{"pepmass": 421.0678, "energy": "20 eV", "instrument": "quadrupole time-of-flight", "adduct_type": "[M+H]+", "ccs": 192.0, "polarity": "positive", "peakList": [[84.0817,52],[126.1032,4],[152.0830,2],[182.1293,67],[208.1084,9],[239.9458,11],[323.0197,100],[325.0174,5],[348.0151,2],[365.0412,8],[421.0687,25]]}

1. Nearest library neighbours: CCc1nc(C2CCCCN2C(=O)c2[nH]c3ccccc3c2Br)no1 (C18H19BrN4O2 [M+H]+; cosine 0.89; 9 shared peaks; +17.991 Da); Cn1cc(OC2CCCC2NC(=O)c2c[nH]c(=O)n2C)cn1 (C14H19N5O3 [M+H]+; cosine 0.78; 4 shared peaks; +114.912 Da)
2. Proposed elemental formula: C18H18BrFN4O2
3. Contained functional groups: amide, benzene ring, indole, piperidine, aryl fluoride, aryl bromide
4. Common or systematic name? 6-bromo-2-[2-(5-ethyl-1,2,4-oxadiazol-3-yl)piperidine-1-carbonyl]-4-fluoro-1H-indole
5. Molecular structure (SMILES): CCc1nc(C2CCCCN2C(=O)c2cc3c(F)cc(Br)cc3[nH]2)no1
